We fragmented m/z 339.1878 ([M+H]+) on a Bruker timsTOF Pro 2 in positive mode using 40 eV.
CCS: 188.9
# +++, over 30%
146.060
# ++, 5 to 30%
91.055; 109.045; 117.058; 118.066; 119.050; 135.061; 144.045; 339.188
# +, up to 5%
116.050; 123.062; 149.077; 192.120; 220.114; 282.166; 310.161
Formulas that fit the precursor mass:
C13H25ClF2N6 (+2.3 ppm), C21H23FN2O (+3.2 ppm), C13H24F6N2O (+3.7 ppm), C15H28ClFN2O3 (+9.7 ppm); 33 CHNOPSFCl formulas within 10 ppm
Formula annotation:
C21H23FN2O
Key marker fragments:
109.045 = fluorobenzyl
Suggested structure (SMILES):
O=C(c1ccc2c(c1)CNC2)N1CCC(Cc2ccccc2F)CC1
